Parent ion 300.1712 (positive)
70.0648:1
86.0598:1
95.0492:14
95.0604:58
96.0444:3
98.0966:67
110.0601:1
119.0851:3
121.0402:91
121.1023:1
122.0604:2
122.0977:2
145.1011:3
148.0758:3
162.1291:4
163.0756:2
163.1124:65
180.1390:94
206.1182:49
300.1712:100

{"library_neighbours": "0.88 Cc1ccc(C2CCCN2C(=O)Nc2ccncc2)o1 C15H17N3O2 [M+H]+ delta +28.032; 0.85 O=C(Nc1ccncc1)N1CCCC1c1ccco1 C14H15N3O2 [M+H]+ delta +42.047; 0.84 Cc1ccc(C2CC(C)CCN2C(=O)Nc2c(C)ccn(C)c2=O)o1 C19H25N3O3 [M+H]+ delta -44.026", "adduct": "[M+H]+", "neutral_mass": "299.1634", "formula": "C17H21N3O2", "fragments": "180.1390 C11H18NO+; 121.0402 C6H5N2O+; 98.0966 C6H12N+", "groups": "urea; pyridine; piperidine; furan", "smiles": "Cc1ccc(C2CC(C)CCN2C(=O)Nc2ccncc2)o1", "instrument": "Bruker timsTOF Pro 2", "collision_energy": "20 eV", "ccs": "175.5"}
